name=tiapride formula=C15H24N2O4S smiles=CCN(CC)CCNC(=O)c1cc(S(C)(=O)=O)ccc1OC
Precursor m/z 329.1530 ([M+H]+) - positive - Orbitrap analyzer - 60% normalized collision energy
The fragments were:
LARGE [above 30% of base peak] | 213.022 / 212.038 / 177.078
MEDIUM [5-30%] | 133.052 / 134.036 / 256.064 / 209.068 / 134.060
